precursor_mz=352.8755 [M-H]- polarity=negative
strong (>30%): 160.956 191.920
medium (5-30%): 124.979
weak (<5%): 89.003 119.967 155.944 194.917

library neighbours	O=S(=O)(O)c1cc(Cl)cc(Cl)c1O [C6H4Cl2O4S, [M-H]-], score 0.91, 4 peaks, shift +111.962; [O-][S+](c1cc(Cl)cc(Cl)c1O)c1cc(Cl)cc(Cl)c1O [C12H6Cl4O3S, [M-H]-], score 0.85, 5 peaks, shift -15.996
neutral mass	353.8843
formula	C12H6Cl4O2S
class	Thioethers / Aryl thioethers
smiles	Oc1c(Cl)cc(Cl)cc1Sc1cc(Cl)cc(Cl)c1O
name	bithionol
instrument	Orbitrap ID-X
collision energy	NCE 60%
